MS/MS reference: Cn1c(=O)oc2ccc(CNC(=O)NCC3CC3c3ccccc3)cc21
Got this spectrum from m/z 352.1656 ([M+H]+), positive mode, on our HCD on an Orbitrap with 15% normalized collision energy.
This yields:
mz,intensity,formula
148.1118,999,C10H14N+
131.0853,301,C10H11+
162.0548,113,C9H8NO2+
205.0609,58,C10H9N2O3+
352.1656,45,C20H22N3O3+
